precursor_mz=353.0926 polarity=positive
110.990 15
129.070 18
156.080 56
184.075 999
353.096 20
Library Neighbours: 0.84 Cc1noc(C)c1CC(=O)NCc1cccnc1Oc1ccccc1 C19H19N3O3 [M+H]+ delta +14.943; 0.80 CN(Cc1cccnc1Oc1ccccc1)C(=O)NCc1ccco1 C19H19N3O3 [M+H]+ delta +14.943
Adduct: [M+Na]+
Formula: C17H18N2O3S
Precursor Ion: C17H18N2NaO3S+
Smiles: CCCCOc1ccc2cc(S(=O)(=O)n3cccn3)ccc2c1
Instrument: Orbitrap ID-X
Collision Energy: NCE 30
